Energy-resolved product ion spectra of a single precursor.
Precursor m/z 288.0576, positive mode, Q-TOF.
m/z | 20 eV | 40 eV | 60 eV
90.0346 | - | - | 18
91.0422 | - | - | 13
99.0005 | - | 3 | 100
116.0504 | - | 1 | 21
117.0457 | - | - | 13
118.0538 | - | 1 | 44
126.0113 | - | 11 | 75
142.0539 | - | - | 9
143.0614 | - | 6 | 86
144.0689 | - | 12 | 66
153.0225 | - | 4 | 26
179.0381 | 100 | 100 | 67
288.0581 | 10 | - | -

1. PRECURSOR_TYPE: [M+H]+
2. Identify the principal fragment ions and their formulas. 179.0381 C9H8ClN2+, 153.0225 C7H6ClN2+, 144.0689 C9H8N2+
3. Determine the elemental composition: C11H14ClN3O2S
4. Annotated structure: CC(c1nc2cc(Cl)ccc2[nH]1)N(C)S(C)(=O)=O
